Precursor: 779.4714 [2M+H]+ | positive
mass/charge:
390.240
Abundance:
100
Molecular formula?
C21H31N3O4
What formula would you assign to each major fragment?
390.240 C21H32N3O4+
Which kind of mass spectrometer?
Bruker timsTOF Pro 2
Which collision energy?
20 eV
CCS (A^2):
283.0
